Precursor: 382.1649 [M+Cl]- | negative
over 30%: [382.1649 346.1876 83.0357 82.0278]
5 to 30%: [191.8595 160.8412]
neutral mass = 347.1957
formula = C17H25N5O3
fragments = 346.1876 C17H24N5O3-; 83.0357 C2H3N4-; 82.0278 C2H2N4-
neutral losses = ClH (hydrogen chloride) to 346.1876
smiles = CCOc1cc(CNc2ncn[nH]2)ccc1OCC(=O)NC(C)(C)C
instrument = Orbitrap ID-X
collision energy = NCE 15/20/60 merged
